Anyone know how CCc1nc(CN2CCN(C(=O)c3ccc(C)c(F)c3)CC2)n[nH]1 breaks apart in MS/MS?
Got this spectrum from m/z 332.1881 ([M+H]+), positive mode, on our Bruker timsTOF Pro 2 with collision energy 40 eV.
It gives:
MZ: 109.0453,137.0403,180.0827,206.0978,235.1244
Relative intensity: 15,100,12,5,13
ion: C7H6F+,C8H6FO+,C10H11FNO+,C12H13FNO+,C13H16FN2O+
Ion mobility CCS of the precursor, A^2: 186.7
